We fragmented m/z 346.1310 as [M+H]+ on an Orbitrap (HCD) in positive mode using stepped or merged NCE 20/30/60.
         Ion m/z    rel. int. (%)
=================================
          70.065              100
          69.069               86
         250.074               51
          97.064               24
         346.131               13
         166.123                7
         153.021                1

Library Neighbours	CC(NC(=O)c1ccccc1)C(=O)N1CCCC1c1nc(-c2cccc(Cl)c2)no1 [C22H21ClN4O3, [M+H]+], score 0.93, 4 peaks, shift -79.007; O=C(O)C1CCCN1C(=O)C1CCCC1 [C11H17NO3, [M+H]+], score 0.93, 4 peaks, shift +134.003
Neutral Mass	345.1244
Candidate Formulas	C13H21Cl2N7 (+0.5 ppm), C18H20ClN3O2 (-2.0 ppm), C10H17FN9O2P (+3.0 ppm); 32 CHNOPSFCl formulas within 5 ppm
Formula	C18H20ClN3O2
Diagnostic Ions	70.065 = pyrrolinium (proline/pyrrolidine immonium)
Smiles	O=C(C1CCCC1)N1CCCC1c1nc(-c2cccc(Cl)c2)no1
Name	3-(3-CHLOROPHENYL)-5-(1-CYCLOPENTANECARBONYLPYRROLIDIN-2-YL)-1,2,4-OXADIAZOLE
